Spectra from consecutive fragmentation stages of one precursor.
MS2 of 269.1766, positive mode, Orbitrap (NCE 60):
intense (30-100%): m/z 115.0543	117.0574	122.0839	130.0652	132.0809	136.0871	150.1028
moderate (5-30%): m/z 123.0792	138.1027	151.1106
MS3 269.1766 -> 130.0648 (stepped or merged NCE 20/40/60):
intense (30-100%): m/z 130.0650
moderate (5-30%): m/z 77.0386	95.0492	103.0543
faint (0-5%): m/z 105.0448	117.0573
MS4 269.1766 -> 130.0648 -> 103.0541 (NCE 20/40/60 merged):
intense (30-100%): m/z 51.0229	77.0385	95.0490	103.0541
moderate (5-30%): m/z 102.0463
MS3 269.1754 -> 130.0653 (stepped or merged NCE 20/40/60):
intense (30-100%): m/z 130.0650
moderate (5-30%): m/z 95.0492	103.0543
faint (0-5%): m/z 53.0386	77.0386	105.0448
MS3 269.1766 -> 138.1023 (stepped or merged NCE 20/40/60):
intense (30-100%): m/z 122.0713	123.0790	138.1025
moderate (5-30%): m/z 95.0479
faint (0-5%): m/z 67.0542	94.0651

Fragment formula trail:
C16H21N4+ -(C7H13N3)-> C9H8N+ -(CHN)-> C8H7+
C16H21N4+ -(C9H9N)-> C7H12N3+
- PRECURSOR_TYPE: [M+H]+
- Neutral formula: C16H20N4
- Structural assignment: c1(C(C)C)cc(N2CCCC2c2cccnc2)ncn1
